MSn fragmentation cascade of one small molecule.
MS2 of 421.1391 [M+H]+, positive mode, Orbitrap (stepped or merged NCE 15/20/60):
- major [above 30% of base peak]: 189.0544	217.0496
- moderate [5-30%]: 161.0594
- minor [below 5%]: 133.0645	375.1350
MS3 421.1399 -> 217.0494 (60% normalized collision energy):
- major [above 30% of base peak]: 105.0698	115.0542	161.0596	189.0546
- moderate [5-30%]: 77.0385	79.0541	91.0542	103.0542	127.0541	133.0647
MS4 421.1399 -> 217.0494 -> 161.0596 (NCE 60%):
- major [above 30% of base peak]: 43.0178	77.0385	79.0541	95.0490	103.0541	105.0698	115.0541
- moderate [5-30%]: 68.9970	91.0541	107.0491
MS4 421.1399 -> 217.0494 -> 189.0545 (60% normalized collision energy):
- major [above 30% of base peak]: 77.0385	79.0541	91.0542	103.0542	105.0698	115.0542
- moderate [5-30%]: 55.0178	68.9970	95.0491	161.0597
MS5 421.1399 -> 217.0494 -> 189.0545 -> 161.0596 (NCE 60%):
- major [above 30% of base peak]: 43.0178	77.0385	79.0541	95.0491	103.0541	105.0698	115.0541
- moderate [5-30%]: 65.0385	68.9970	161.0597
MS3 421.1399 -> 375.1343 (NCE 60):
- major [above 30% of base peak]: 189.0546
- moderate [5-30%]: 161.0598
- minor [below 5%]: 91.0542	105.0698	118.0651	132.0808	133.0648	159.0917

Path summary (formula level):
C23H21N2O6+ -(C11H12N2O2)-> C12H9O4+ -(C2O2)-> C10H9O2+
C23H21N2O6+ -(C11H12N2O2)-> C12H9O4+ -(CO)-> C11H9O3+ -(CO)-> C10H9O2+
C23H21N2O6+ -(CH2O2)-> C22H19N2O4+
{"formula": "C23H20N2O6", "name": "EiM07-20340", "smiles": "N(C(=O)Cc1c(C)c2ccc(O)cc2oc1=O)C(Cc1c[nH]c2ccccc12)C(=O)O"}
